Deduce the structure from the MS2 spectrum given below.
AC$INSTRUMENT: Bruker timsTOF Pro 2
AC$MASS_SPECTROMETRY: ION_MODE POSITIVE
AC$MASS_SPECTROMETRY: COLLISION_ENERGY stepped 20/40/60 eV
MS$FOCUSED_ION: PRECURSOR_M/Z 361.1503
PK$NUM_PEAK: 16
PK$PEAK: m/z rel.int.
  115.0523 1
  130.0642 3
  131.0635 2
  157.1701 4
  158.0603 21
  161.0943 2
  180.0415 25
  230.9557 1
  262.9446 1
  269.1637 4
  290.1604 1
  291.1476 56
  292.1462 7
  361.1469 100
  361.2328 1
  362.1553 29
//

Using [M+Na]+, the arithmetic 361.1503 - 22.9892 gives 338.1611 Da for M.
Candidate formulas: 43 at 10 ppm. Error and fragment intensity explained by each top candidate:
C18H21F3N2O +1.4 ppm, 80%
C14H23N6O2P -2.8 ppm, 80%
C15H23ClN6O -3.3 ppm, 80%
C20H22N2O3 -5.8 ppm, 79%
C13H22N8OS -7.8 ppm, 80%
No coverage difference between C18H21F3N2O and C14H23N6O2P was observed; formula = C18H21F3N2O (+1.4 ppm, RDBE 8).
My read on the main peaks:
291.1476 C17H20N2NaO+, loss of CHF3
269.1637 C17H21N2O+, loss of CF3Na
180.0415 C10H7NNaO+, loss of C8H14F3N
158.0603 C10H8NO+, loss of C8H13F3NNa
Annotated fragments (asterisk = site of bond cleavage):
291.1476 *C1(CCC)CCCN1Cc1cc2ccccc2[nH]c1=O
269.1637 *C1(CCC)CCCN1Cc1cc2ccccc2[nH]c1=O
180.0415 *Cc1cc2ccccc2[nH]c1=O
158.0603 *Cc1cc2ccccc2[nH]c1=O
Conclusion: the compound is C1CCC(CCC)(C(F)(F)F)N1Cc1cc2ccccc2[nH]c1=O, formula C18H21F3N2O.
